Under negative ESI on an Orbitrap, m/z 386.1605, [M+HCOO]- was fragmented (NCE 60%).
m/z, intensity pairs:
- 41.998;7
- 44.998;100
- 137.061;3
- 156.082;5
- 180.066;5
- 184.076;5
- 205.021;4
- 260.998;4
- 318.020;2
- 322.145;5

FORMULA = C20H23NO4
SMILES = COc1cc(OC)cc(C(=O)NCC2(O)CCc3ccccc3C2)c1
